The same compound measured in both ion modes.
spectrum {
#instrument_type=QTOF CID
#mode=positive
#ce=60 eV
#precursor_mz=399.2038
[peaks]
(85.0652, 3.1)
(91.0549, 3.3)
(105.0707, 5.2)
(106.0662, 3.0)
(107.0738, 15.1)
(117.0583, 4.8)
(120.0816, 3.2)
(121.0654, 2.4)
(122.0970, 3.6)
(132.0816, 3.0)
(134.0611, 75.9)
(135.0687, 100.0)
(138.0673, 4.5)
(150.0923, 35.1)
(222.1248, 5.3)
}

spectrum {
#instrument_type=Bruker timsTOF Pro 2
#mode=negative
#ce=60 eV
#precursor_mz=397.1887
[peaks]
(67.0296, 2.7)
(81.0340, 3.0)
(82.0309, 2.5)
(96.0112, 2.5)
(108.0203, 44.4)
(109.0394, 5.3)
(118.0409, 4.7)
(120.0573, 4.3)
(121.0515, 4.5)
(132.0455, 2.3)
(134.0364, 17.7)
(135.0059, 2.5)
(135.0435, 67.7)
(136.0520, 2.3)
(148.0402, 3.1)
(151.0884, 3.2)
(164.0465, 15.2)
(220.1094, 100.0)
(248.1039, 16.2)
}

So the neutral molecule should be 398.1965 from 399.2038 as [M+H]+, 398.1960 from 397.1887 as [M-H]-.
Q: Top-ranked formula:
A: C21H26N4O4
Q: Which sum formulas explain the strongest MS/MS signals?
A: from the [M-H]- precursor, 248.1039 C12H14N3O3-; 220.1094 C11H14N3O2-; 164.0465 C7H6N3O2-; 134.0364 C6H4N3O-; 108.0203 C4H2N3O-
Q: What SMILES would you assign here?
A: COc1ccc(C)cc1N1CC(C(=O)Nc2cnn(CC3CCCO3)c2)CC1=O
